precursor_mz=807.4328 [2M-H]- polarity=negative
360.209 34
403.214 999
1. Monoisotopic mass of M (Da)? 404.2212
2. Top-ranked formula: C24H28N4O2
3. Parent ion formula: C48H55N8O4-
4. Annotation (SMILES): N1CCN(c2cccc(C(C)NC(=O)c3cc4cc(C(C)(C)C)ccc4[nH]3)c2)C1=O
5. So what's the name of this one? 5-tert-butyl-N-{1-[3-(2-oxoimidazolidin-1-yl)phenyl]ethyl}-1H-indole-2-carboxamide
6. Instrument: Bruker timsTOF Pro 2
7. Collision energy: 20/40/60 eV combined
8. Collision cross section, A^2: 283.4
